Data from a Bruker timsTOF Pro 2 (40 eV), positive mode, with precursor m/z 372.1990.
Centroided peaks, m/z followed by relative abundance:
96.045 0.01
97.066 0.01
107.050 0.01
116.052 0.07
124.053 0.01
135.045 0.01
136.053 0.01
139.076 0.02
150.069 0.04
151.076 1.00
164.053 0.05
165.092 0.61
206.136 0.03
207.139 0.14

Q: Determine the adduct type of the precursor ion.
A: [M+H]+
Q: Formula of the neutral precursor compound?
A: C19H27F2NO4
Q: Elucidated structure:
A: CCC(CC)(C(=O)N1CCC(OC(F)F)C1)c1ccc(OC)c(OC)c1
